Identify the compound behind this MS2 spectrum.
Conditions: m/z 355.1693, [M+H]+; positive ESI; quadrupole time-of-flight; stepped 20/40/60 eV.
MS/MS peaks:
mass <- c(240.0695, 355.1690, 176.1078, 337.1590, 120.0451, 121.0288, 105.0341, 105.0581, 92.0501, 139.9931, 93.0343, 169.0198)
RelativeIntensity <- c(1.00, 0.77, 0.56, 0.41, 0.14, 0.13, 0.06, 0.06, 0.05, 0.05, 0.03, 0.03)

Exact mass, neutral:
354.1613
Ion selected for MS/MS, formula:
C17H27N2O4S+
Main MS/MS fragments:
337.1590 C17H25N2O3S+, 240.0695 C11H14NO3S+, 176.1078 C11H14NO+, 139.9931 C6H4O2S+, 120.0451 C7H6NO+, 105.0581 C7H7N+, 105.0341 C7H5O+, 92.0501 C6H6N+
Annotate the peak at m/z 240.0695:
C11H14NO3S+
Which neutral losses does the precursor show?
H2O (water) to 337.1590
Are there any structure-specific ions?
105.0341 = benzoyl
State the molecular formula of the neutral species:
C17H26N2O4S
rdbe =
6
Please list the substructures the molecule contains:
amide; alcohol; sulfonamide; benzene ring; piperidine
Structural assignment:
CC(C)CNS(=O)(=O)c1ccc(C(=O)N2CCC(C)C(O)C2)cc1
